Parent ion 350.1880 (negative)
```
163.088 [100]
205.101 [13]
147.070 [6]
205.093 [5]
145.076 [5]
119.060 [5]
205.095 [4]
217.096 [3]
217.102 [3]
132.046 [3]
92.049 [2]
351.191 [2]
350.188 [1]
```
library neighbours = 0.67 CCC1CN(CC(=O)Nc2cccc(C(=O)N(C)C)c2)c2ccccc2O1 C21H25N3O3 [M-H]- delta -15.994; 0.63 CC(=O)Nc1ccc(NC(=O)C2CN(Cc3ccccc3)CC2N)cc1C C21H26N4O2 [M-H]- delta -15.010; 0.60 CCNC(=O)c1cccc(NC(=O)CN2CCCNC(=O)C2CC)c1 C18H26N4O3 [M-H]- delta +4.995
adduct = [M-H]-
formula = C21H25N3O2
precursor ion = C21H24N3O2-
rdbe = 11
smiles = CC(=O)Nc1cccc(CNC(=O)C2CCCN2Cc2ccccc2)c1
instrument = Bruker timsTOF Pro 2
collision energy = 40 eV
ccs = 186.9
